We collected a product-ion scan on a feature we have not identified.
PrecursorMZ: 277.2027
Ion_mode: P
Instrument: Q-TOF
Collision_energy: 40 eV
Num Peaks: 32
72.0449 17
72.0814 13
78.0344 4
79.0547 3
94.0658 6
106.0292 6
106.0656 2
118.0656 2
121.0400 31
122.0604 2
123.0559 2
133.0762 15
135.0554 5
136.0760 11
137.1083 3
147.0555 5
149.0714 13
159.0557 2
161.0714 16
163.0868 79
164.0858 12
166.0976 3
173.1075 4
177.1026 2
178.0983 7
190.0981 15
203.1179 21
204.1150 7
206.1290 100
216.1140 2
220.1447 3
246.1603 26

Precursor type [M+H]+; M(neutral) = 277.2027 - 1.0073 = 276.1954 Da.
Accurate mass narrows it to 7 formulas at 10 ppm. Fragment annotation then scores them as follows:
C15H24N4O +1.5 ppm, 96%
C12H25FN4O2 -2.6 ppm, 14%
C8H21FN10 +7.1 ppm, 41%
Second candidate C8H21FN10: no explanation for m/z 178.0983. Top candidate C15H24N4O: C9H12N3O+.
C15H24N4O is favoured by the fragmentation data (+1.5 ppm; RDBE 6).
Fragment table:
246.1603 C14H20N3O+, loss of methylamine (CH5N)
206.1290 C11H16N3O+, loss of C4H9N
203.1179 C12H15N2O+, loss of C3H10N2
190.0981 C10H12N3O+, loss of C5H13N
163.0868 C9H11N2O+, loss of C6H14N2
161.0714 C9H9N2O+, loss of C6H16N2
133.0762 C8H9N2+, loss of C7H16N2O
121.0400 C6H5N2O+, loss of C9H20N2
72.0449 C3H6NO+, loss of C12H19N3
Final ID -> CC1CN(c2ccc(C(=O)N(C)C)cn2)CC(C)N1C | C15H24N4O
